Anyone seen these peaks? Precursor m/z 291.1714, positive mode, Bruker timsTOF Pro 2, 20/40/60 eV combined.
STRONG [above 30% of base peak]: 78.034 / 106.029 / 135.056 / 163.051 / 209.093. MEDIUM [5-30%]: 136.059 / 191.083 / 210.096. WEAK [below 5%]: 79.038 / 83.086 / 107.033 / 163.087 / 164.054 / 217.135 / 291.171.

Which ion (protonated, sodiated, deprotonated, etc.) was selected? [M+H]+. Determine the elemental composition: C16H22N2O3. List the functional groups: ester, amide, pyridine. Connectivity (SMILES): CCOC(=O)CN(C(=O)c1ccccn1)C1CCCCC1. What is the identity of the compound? ethyl 2-[N-cyclohexyl-1-(pyridin-2-yl)formamido]acetate.
